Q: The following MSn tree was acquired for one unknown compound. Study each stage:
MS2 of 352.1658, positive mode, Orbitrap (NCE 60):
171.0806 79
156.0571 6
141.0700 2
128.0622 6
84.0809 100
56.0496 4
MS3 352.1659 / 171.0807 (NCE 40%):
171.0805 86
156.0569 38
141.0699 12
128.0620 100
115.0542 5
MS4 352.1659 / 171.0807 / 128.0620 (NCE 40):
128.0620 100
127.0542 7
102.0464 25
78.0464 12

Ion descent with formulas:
C20H22N3O3+, minus C8H11N3O2 gives C12H11O+, minus C2H3O gives C10H8+
Determine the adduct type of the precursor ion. [M+H]+
Give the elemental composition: C20H21N3O3
Compound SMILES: COc1ccc2cccc(CC(=O)N3CCCCC3c3ncon3)c2c1
